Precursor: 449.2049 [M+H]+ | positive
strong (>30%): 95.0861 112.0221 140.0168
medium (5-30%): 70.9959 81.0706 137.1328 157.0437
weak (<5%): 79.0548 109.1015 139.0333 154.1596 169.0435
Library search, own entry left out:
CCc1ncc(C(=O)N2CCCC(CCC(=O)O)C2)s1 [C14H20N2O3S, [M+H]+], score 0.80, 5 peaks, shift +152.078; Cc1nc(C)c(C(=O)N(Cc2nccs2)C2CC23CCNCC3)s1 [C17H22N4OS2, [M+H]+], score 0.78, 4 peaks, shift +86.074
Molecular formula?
C22H32N4O2S2
Q: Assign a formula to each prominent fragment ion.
140.0168 C6H6NOS+, 137.1328 C10H17+, 112.0221 C5H6NS+, 95.0861 C7H11+, 81.0706 C6H9+
Which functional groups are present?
amide, thiazole
SMILES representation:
CC1(CNC(=O)Cc2csc(C)n2)CC(NC(=O)Cc2csc(C)n2)CC(C)(C)C1
Instrument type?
Bruker timsTOF Pro 2
Collision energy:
60 eV
Collision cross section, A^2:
211.3
